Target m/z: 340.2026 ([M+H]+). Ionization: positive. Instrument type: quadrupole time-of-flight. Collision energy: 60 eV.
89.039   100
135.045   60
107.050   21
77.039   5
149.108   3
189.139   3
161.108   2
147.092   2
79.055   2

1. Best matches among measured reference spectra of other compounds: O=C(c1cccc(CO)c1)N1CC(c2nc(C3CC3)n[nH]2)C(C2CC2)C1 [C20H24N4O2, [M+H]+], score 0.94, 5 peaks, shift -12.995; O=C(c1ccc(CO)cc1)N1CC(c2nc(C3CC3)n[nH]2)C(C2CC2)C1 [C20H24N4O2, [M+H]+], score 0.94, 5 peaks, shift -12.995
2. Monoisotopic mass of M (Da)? 339.1947
3. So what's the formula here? C20H25N3O2
4. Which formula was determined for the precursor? C20H26N3O2+
5. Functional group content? amide; alcohol; benzene ring; piperidine; imidazole
6. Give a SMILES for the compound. O=C(c1cccc(CO)c1)N1CCCC(c2ncc3n2CCCC3)C1
